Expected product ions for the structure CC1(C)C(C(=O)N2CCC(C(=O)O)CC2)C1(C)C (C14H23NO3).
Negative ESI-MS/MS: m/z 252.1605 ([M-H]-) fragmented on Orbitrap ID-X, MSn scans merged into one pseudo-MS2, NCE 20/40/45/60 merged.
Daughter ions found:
# Tall, over 30%
252.1597 [C14H22NO3-], 128.0713 [C6H10NO2-]
# Short, up to 5%
123.0813 [C8H11O-], 41.9983 [CNO-], 208.1701 [C13H22NO-], 140.1076 [C8H14NO-]
